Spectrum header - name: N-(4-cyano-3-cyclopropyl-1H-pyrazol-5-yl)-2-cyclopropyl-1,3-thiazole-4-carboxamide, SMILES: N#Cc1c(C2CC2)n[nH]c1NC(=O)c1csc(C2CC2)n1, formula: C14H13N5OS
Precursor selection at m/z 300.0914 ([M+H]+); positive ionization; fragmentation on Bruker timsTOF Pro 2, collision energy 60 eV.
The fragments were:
over 30%	97.0114	124.0222	152.0168	80.0503
5 to 30%	84.9748	83.9909	84.0041	122.0069	92.0505	78.0350	68.9802
up to 5%	123.0144	77.0391	71.9907	91.0420	105.0454
